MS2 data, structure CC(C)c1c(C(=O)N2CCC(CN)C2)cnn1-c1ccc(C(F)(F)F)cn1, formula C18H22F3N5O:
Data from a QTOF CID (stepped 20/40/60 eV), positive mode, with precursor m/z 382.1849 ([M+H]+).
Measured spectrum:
over 30%:
282.0867 [C13H11F3N3O+]
5 to 30%:
382.1856 [C18H23F3N5O+], 254.0911 [C12H11F3N3+], 146.0220 [C6H3F3N+]
up to 5%:
213.0649, 264.0754 [C13H9F3N3+], 227.0794, 237.0647 [C12H8F3N2+], 238.0609 [C11H7F3N3+], 211.0591, 214.0662, 186.0532
